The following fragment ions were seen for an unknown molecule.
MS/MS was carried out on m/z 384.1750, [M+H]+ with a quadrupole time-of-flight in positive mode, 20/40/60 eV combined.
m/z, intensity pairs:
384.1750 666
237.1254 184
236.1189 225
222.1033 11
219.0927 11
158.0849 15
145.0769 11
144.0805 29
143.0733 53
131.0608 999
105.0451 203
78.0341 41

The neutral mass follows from [M+H]+ as 384.1750 - 1.0073 = 383.1677 Da.
Accurate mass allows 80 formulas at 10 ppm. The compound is C21H25N3O2S (+2.5 ppm, 11 rings plus double bonds).
Fragment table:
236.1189 C15H14N3+, loss of C6H12O2S
131.0608 C8H7N2+, loss of C13H19NO2S
Possible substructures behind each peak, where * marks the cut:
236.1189 *Cc1cccc(NCc2cn3ccccc3n2)c1
131.0608 *Cc1cn2ccccc2n1
Everything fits O=S(=O)(Cc1cccc(NCc2cn3ccccc3n2)c1)C1CCCCC1, a C21H25N3O2S molecule.
